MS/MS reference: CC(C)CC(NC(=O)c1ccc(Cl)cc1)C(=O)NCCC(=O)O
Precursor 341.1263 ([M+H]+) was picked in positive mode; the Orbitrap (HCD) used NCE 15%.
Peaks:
<MZ>72.0443 90.0549 138.9955 224.0840 252.0787 341.1268</MZ>
<ab>2 97 7 97 100 3</ab>
